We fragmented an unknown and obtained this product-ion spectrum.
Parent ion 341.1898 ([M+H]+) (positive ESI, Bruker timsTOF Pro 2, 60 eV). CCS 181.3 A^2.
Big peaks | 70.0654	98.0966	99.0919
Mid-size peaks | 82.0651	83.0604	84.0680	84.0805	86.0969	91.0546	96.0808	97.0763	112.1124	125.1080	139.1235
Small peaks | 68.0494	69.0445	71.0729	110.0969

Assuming [M+H]+, what neutral mass results? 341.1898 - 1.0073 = 340.1825 Da.
Accurate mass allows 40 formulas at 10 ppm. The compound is C17H28N2O3S (+1.4 ppm, 5 rings plus double bonds).
So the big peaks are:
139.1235 C8H15N2+, loss of C9H14O3S
112.1124 C7H14N+, loss of C10H15NO3S
99.0919 C5H11N2+, loss of C12H18O3S
98.0966 C6H12N+, loss of C11H17NO3S
97.0763 C5H9N2+, loss of C12H20O3S
96.0808 C6H10N+, loss of C11H19NO3S
84.0680 C4H8N2+, loss of C13H21O3S
83.0604 C4H7N2+, loss of C13H22O3S
70.0654 C4H8N+, loss of C13H21NO3S
Matched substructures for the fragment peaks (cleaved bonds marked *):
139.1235 *N1CCN(CC(*)(C)C)CC1
99.0919 *CN1CCN(*)CC1
97.0763 *CN1CCN(*)CC1
84.0680 *N1CCN(*)CC1
Result: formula C17H28N2O3S, SMILES CC(C)c1ccccc1S(=O)(=O)N1CCN(CC(C)(C)O)CC1
